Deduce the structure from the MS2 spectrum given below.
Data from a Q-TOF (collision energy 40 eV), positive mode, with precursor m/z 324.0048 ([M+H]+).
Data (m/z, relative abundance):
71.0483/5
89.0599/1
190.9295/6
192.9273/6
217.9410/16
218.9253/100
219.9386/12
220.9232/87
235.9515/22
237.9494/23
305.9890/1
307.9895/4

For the [M+H]+ case the neutral comes to 324.0048 - 1.0073 = 322.9975 Da.
Allowing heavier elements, C11H12BrF2NO3 fits at +2.0 ppm (RDBE 5).
Main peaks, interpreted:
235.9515 C7H5BrF2NO+, loss of C4H8O2
218.9253 C7H2BrF2O+, loss of C4H11NO2
217.9410 C7H3BrF2N+, loss of C4H10O3
190.9295 C6H2BrF2+, loss of C5H11NO3
71.0483 C4H7O+, loss of C7H6BrF2NO2
Fragment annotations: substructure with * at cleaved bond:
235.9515 *NC(=O)c1cc(F)cc(Br)c1F
218.9253 *C(=O)c1cc(F)cc(Br)c1F
190.9295 *c1cc(F)cc(Br)c1F
Top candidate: 3-bromo-N-(1,3-dihydroxy-2-methylpropan-2-yl)-2,5-difluorobenzamide, C11H12BrF2NO3, SMILES CC(CO)(CO)NC(=O)c1cc(F)cc(Br)c1F
